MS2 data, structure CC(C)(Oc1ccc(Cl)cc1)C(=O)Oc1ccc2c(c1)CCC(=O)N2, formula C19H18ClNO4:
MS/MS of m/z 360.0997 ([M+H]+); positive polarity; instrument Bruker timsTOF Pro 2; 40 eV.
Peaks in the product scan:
122.0609: 0.05
134.0607: 0.07
135.0682: 0.07
146.0607: 0.03
162.0562: 0.09
163.0637: 1.00
188.1079: 0.03
189.1156: 0.04
